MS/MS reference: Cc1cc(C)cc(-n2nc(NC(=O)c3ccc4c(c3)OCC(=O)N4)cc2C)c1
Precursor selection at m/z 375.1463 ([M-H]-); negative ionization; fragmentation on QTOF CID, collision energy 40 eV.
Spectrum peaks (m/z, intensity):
Product m/z       Abund
=======================
    118.029          11
    120.045          26
    147.032           4
    148.041          13
    200.120           7
    345.138          11
    347.151         100
    375.145          16
Collision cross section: 222.4
